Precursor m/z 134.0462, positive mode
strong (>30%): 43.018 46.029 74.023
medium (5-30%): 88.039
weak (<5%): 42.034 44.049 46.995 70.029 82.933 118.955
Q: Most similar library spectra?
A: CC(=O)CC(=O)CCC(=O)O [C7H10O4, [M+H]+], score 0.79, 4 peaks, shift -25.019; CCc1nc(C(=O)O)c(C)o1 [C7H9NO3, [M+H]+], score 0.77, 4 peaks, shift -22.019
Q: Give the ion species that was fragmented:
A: [M+H-H2O]+
Q: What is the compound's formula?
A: C5H5N5O
Q: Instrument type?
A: Orbitrap ID-X
Q: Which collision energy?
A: NCE 60%
